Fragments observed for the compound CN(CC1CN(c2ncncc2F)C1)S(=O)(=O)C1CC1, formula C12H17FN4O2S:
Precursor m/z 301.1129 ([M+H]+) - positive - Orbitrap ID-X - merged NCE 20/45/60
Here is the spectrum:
(41.0385;3), (99.0350;4), (126.0460;40), (127.0538;3), (138.0461;7), (148.0425;11), (152.0617;29), (153.0695;7), (166.0775;3), (301.1132;100)
